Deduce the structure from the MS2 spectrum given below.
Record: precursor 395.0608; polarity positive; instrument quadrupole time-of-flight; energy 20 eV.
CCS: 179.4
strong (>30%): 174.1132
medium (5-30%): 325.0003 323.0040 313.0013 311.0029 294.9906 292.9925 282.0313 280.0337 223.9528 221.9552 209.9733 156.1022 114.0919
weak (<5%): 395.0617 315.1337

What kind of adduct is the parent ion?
[M+H]+
MolecularFormula:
C17H19BrN2O4
Tentative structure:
O=C(O)CCN(C(=O)c1[nH]c2ccccc2c1Br)C1CCOCC1
Molecule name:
3-[1-(3-bromo-1H-indol-2-yl)-N-(oxan-4-yl)formamido]propanoic acid
